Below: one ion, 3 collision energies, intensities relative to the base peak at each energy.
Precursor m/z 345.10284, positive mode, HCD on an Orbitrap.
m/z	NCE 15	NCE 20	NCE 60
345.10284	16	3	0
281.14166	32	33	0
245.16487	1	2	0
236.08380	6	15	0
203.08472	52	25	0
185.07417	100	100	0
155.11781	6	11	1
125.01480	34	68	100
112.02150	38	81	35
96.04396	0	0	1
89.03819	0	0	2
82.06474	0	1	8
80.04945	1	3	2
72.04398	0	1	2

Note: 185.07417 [C8H13N2OS+] is the top peak at low CE, replaced by 125.01480 [C7H6Cl+] once the energy is high.
Adduct: [M+H]+
Fragments: 203.08472 C8H15N2O2S+, 185.07417 C8H13N2OS+, 155.11781 C8H15N2O+, 125.01480 C7H6Cl+, 112.02150 C5H6NS+
Formula: C15H21ClN2O3S
Class: Piperidinecarboxylic acids and derivatives
Smiles: CN(C)C(=O)C1CCN(S(=O)(=O)Cc2ccc(Cl)cc2)CC1
